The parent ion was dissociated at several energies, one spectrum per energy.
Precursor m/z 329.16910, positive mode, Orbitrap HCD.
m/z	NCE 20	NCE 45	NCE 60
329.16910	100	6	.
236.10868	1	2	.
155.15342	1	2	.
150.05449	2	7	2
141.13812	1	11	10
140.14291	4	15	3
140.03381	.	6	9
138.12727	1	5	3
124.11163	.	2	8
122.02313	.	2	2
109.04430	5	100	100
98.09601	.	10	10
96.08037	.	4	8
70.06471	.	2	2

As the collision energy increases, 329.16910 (C16H26FN2O2S+) gives way to 109.04430 (C7H6F+) as the dominant ion.
adduct: [M+H]+
fragments: 141.13812 C8H17N2+; 140.14291 C9H18N+; 109.04430 C7H6F+
formula: C16H25FN2O2S
smiles: CC(C)N1CCC(CNS(=O)(=O)Cc2ccc(F)cc2)CC1
